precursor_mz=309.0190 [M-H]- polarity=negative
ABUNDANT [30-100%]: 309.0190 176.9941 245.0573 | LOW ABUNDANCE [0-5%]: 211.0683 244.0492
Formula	C10H12F2N2O3S2
Neutral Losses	O2S (sulfur dioxide) to 245.0573
Smiles	C(CC1CS(=O)(=O)C1)Sc1nc(O)cc(C(F)F)n1
Instrument	Bruker timsTOF Pro 2
Collision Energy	20 eV
Ccs	162.8
